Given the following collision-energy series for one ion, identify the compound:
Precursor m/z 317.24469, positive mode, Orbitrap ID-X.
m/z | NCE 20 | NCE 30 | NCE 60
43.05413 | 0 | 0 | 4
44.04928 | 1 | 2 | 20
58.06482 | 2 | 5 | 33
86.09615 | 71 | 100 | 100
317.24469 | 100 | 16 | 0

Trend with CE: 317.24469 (C17H29N6+) dominant early, 86.09615 (C5H12N+) dominant late.
- Ionization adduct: [M+H]+
- Fragment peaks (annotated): 86.09615 C5H12N+; 58.06482 C3H8N+; 44.04928 C2H6N+
- Deduce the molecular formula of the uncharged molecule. C17H28N6
- Please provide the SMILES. CCCN(C)Cc1nc2nc(C)cc(N3CCCCCC3)n2n1
- Compound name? {[7-(AZEPAN-1-YL)-5-METHYL-[1,2,4]TRIAZOLO[1,5-A]PYRIMIDIN-2-YL]METHYL}(METHYL)PROPYLAMINE
